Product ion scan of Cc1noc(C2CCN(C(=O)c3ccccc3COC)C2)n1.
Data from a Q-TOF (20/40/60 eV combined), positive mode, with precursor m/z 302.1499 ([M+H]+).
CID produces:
83.024,3.6 C3H3N2O+
91.055,37.0 C7H7+
116.051,2.2 C8H6N+
119.050,26.1 C8H7O+
146.061,10.5 C9H8NO+
149.061,100.0 C9H9O2+
168.081,2.1 C12H10N+
173.072,2.9
186.092,6.4 C12H12NO+
270.124,49.8 C15H16N3O2+
302.150,2.1 C16H20N3O3+
Collision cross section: 167.3
